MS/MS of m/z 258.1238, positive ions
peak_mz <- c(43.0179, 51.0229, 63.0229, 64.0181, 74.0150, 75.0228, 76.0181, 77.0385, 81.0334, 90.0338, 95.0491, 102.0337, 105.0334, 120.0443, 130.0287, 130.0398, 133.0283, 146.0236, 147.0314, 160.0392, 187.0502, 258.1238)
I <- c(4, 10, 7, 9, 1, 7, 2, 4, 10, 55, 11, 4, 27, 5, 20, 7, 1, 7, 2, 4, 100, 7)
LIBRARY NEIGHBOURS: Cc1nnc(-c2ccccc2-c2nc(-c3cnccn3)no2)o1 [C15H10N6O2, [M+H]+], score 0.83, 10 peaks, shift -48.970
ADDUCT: [M+H]+
CANDIDATE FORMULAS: C14H15N3O2 (+0.4 ppm), C6H17ClFN7O (-0.7 ppm), C11H19ClF3N (+2.8 ppm), C9H16ClN7 (+3.7 ppm), C11H16FN3O3 (-4.1 ppm); 8 CHNOPSFCl formulas within 5 ppm
FORMULA: C14H15N3O2
FRAGMENTS: 187.0502 C10H7N2O2+; 130.0287 C8H4NO+; 105.0334 C7H5O+; 90.0338 C6H4N+; 81.0334 C5H5O+
NEUTRAL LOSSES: C4H9N (pyrrolidine) to 187.0502
SMILES: Cc1nnc(-c2ccccc2C(=O)N2CCCC2)o1
INSTRUMENT: Orbitrap ID-X, MSn scans merged into one pseudo-MS2
COLLISION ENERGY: stepped or merged NCE 20/30/40/60
